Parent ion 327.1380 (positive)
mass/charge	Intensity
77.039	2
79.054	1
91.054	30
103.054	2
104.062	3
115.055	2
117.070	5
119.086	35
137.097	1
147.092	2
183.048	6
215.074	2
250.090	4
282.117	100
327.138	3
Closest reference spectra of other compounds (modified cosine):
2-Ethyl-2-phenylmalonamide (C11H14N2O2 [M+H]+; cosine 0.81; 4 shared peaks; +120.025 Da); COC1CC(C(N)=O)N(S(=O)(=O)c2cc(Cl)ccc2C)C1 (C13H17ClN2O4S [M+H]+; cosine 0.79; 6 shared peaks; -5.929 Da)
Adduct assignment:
[M+H]+
What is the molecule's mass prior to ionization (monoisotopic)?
326.1300
Which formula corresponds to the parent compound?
C15H22N2O4S
Which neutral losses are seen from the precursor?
CH3NO (formamide (or NH3 + CO)) to 282.117
Any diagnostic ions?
91.054 = benzyl/tropylium; 77.039 = phenyl
Functional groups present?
amide; methoxy; sulfonamide; benzene ring; pyrrolidine
Which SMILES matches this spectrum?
COC1CC(C(N)=O)N(S(=O)(=O)c2cccc(C(C)C)c2)C1
Instrument:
Bruker timsTOF Pro 2
Collision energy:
stepped 20/40/60 eV
CCS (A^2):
175.8
